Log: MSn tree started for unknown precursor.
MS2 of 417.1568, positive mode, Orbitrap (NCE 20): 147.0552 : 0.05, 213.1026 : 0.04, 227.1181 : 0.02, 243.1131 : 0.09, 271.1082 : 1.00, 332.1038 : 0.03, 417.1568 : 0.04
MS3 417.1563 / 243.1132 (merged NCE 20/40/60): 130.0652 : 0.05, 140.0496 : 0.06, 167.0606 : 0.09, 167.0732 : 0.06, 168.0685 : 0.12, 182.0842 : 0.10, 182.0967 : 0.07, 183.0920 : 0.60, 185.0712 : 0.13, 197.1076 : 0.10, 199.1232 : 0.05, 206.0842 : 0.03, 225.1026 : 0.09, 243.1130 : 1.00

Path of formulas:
C23H21N4O4+, minus C9H6N2O2 gives C14H15N2O2+
Determine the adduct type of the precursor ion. [M+H-H2O]+
Deduce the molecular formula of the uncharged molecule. C23H22N4O5
Structural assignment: c1nc2ccccc2c(=O)n1C(CC1(O)c2ccccc2N2C(=O)C(C)(C)NC21)C(=O)O
Which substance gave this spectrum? Tryptoquivaline Q
